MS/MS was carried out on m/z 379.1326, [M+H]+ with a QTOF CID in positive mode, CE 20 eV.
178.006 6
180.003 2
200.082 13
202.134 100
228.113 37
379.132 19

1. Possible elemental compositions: C11H22N8O3S2 (-0.8 ppm), C21H19ClN4O (+1.5 ppm), C11H27N2O8PS (+7.3 ppm), C14H24ClN4O4P (+7.8 ppm), C12H20F2N8S2 (+8.7 ppm); 133 CHNOPSFCl formulas within 10 ppm
2. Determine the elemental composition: C21H19ClN4O
3. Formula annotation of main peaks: 228.113 C13H14N3O+; 202.134 C12H16N3+; 200.082 C11H10N3O+; 178.006 C9H5ClNO+
4. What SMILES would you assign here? N#Cc1ccccc1N1CCCN(C(=O)c2cc3cc(Cl)ccc3[nH]2)CC1
5. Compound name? 2-[4-(5-chloro-1H-indole-2-carbonyl)-1,4-diazepan-1-yl]benzonitrile
